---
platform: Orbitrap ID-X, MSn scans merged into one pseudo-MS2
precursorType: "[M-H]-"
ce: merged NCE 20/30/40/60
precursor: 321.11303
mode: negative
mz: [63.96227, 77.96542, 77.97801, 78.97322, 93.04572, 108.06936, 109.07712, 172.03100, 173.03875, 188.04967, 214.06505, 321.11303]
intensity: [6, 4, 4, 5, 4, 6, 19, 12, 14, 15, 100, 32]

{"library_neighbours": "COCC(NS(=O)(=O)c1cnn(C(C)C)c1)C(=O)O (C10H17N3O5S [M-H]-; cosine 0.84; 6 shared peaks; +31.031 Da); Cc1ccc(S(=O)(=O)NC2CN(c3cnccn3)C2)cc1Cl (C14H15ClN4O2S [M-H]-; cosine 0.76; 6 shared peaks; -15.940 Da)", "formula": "C13H18N6O2S", "fragments": "214.06505 C8H12N3O2S-; 188.04967 C6H10N3O2S-; 173.03875 C6H9N2O2S-; 109.07712 C6H9N2-; 108.06936 C6H8N2-; 93.04572 C5H5N2-; 78.97322 HNO2S-; 63.96227 O2S-", "smiles": "Cc1nn(C)c(C)c1S(=O)(=O)NC1CN(c2cnccn2)C1"}
